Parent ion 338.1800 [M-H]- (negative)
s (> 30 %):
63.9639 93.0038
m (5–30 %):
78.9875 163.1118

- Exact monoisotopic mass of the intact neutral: 339.1868
- Suggest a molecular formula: C18H29NO3S
- Please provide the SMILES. CCCS(=O)(=O)C(C)C(=O)NCCc1ccc(C(C)(C)C)cc1
- MS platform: Bruker timsTOF Pro 2
- Energy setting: 60 eV
- CCS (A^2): 190.5
